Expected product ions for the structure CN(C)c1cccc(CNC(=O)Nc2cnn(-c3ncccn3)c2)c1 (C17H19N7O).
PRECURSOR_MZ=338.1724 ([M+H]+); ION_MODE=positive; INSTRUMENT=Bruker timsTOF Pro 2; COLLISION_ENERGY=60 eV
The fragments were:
77.0391 37 C6H5+
79.0296 60 C4H3N2+
91.0547 100 C7H7+
106.0405 53
108.0561 39
118.0655 53 C8H8N+
119.0729 39 C8H9N+
133.0515 28
133.0888 23 C9H11N+
134.0962 54 C9H12N+
161.0460 24
188.0571 33 C8H6N5O+
